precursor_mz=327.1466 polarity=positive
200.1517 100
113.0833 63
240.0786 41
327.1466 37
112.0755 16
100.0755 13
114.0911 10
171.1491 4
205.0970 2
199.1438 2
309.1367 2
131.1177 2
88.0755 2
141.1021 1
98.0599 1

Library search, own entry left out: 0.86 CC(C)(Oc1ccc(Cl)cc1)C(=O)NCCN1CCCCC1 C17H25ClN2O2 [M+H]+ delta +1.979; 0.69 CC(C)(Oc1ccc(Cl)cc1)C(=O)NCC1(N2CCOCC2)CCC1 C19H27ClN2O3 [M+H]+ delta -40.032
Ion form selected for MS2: [M+H]+
Molecular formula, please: C16H23ClN2O3
What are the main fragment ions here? 240.0786 C12H15ClNO2+, 200.1517 C10H20N2O2+, 171.1491 C9H19N2O+, 114.0911 C6H12NO+, 113.0833 C6H11NO+, 112.0755 C6H10NO+, 100.0755 C5H10NO+
Q: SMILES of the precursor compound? CC(C)(Oc1ccc(Cl)cc1)C(=O)NCCN1CCOCC1
Identify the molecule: 2-(4-chlorophenoxy)-2-methyl-N-(2-morpholin-4-ylethyl)propanamide
Which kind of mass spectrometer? Orbitrap ID-X
Energy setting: NCE 30
